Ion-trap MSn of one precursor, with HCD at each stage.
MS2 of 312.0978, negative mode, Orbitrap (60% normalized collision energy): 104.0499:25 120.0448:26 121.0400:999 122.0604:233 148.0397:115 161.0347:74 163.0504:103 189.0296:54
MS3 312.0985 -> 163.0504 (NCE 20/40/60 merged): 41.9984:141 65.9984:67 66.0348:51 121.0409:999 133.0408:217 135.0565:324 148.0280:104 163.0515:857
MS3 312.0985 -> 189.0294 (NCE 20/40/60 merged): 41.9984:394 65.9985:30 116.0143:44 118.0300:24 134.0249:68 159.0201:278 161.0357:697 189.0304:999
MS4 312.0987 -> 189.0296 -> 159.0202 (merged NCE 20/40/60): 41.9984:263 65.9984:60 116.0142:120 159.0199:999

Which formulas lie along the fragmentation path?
C16H14N3O4- -(C8H7NO2)-> C8H7N2O2-
C16H14N3O4- -(C7H9NO)-> C9H5N2O3- -(CH2O)-> C8H3N2O2-
{"adduct": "[M-H]-", "formula": "C16H15N3O4", "smiles": "[nH]1c(C)cc(C)c(C(=O)Nc2ccc3c(c2)NC(=O)CO3)c1=O"}
